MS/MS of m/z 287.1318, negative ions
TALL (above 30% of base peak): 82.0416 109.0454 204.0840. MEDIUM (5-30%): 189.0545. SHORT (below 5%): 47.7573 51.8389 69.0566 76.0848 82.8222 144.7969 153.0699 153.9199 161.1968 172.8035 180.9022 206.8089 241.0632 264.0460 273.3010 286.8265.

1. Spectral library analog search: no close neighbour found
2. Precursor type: [M-H]-
3. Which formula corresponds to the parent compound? C15H17FN4O
4. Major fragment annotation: 241.0632 C13H8FN3O-; 204.0840 C12H11FNO-; 109.0454 C7H6F-; 82.0416 C3H4N3-
5. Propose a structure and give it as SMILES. Cc1cc(C(NC(=O)c2cnnn2C)C2CC2)ccc1F
6. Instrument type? Bruker timsTOF Pro 2
7. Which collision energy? 40 eV
8. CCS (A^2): 181.5
